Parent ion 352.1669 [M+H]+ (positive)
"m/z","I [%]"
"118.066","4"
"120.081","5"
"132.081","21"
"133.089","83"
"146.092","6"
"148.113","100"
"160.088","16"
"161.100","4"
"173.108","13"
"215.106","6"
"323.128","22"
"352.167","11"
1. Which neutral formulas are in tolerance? C15H24F3N3OS (+1.2 ppm), C20H21N3O3 (+3.8 ppm), C11H24F3N3O6 (-6.0 ppm); 50 CHNOPSFCl formulas within 10 ppm
2. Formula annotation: C20H21N3O3
3. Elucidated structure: CCc1cccc(C)c1NCc1noc(C2COc3ccccc3O2)n1
4. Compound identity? N-{[5-(2,3-dihydro-1,4-benzodioxin-2-yl)-1,2,4-oxadiazol-3-yl]methyl}-2-ethyl-6-methylaniline
5. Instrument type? Bruker timsTOF Pro 2
6. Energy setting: stepped 20/40/60 eV
7. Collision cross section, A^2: 182.0
